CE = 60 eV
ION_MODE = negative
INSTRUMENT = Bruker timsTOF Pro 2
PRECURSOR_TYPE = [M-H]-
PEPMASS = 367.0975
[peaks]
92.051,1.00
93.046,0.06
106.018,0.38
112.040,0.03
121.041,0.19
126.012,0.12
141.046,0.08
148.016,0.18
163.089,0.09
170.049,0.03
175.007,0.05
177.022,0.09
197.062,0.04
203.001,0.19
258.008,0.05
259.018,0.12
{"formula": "C19H17ClN4O2", "groups": "amide; benzene ring; pyrazole; aryl chloride", "smiles": "CN(CC(=O)Nc1ccccc1)C(=O)c1cnn(-c2cccc(Cl)c2)c1"}
